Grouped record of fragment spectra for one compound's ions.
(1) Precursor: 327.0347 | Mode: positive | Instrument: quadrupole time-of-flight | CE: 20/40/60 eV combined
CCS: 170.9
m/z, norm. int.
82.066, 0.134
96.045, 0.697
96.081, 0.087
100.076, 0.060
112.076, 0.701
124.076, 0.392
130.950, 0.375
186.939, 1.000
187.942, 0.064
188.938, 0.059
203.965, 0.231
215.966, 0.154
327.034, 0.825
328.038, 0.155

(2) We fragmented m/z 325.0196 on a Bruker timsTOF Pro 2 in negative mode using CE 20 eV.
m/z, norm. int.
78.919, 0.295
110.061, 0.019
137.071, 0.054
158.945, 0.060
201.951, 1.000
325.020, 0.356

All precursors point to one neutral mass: 326.0274 from 327.0347 as [M+H]+, 326.0269 from 325.0196 as [M-H]-.
Identify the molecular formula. C13H15BrN2O3
What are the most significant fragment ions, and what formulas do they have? from the [M+H]+ precursor, 186.939 C6H4BrO2+; 130.950 C4H4Br+; 124.076 C7H10NO+; 112.076 C6H10NO+; 96.045 C5H6NO+
Write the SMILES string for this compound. CCc1noc(C)c1CNC(=O)c1cc(C)c(Br)o1
